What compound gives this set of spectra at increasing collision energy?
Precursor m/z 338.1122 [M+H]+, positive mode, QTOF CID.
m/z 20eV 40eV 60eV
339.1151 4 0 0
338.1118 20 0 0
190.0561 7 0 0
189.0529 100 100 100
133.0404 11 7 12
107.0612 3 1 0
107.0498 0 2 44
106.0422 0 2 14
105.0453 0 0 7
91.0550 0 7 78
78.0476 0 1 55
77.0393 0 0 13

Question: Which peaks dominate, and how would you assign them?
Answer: 189.0529 C9H8F3O+
Question: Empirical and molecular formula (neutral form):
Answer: C16H14F3N3O2
Question: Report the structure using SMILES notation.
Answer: Cn1cc(C#N)cc1C(=O)NCc1cccc(OCC(F)(F)F)c1
